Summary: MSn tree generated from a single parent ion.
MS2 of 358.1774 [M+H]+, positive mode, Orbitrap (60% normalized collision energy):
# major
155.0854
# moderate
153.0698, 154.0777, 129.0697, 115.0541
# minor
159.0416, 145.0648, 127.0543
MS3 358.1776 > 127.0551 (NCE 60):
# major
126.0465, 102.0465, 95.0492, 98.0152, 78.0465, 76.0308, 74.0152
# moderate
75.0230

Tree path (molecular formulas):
C22H23F3N+ -(C12H16F3N)-> C10H7+
Question: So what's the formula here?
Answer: C22H22F3N
Question: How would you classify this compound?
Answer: Naphthalenes
Question: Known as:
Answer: Cinacalcet
Question: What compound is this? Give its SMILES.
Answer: CC(NCCCc1cccc(C(F)(F)F)c1)c1cccc2ccccc12
